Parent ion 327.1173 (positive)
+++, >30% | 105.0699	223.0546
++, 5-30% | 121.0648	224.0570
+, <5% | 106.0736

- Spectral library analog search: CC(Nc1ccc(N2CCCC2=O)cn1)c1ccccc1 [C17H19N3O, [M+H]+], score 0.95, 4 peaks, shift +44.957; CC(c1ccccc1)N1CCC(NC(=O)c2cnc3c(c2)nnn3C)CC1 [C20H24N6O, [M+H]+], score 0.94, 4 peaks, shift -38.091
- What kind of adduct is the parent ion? [M+H]+
- Which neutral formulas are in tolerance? C13H21F3N2S2 (+0.6 ppm), C11H18N8S2 (+1.3 ppm), C18H18N2O2S (+3.4 ppm); 65 CHNOPSFCl formulas within 10 ppm
- Deduce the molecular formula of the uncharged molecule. C18H18N2O2S
- Main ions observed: 121.0648 C8H9O+, 105.0699 C8H9+
- Putative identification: 2-[(2-methoxyphenyl)methyl]-5-[(1-phenylethyl)sulfanyl]-1,3,4-oxadiazole
- Tentative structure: COc1ccccc1Cc1nnc(SC(C)c2ccccc2)o1
- MS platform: Bruker timsTOF Pro 2
- Collision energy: 20 eV
- CCS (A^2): 252.0
